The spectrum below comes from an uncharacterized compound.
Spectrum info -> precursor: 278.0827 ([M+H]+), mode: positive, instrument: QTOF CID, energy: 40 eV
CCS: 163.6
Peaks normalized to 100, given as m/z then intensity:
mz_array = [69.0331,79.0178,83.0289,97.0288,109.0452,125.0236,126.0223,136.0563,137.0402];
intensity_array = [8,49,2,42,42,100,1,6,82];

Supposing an [M+H]+ ion, M works out to 278.0827 - 1.0073 = 277.0754 Da.
Mass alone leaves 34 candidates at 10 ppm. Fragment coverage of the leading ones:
C14H12FNO4 +1.4 ppm, 100%
C11H13F2NO5 -2.7 ppm, 100%
C7H9F2N7O3 +7.0 ppm, 100%
C14H12FNO4 or C11H13F2NO5? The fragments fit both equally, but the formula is C14H12FNO4 (+1.4 ppm, RDBE 9).
Identify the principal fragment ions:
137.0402 C8H6FO+, loss of C6H7NO3
136.0563 C8H7FN+, loss of C6H6O4
125.0236 C6H5O3+, loss of C8H8FNO
109.0452 C7H6F+, loss of C7H7NO4; fluorobenzyl
97.0288 C5H5O2+, loss of C9H8FNO2
79.0178 C5H3O+, loss of C9H10FNO3
69.0331 C4H5O+, loss of C10H8FNO3
Matched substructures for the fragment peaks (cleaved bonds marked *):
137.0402 *C(=O)c1cc(C)cc(F)c1
125.0236 *Cc1ccc(C(=O)O)o1
109.0452 *c1cc(C)cc(F)c1
97.0288 *C(=O)c1ccc(*)o1
ID: Cc1cc(F)cc(C(=O)NCc2ccc(C(=O)O)o2)c1  FORMULA: C14H12FNO4
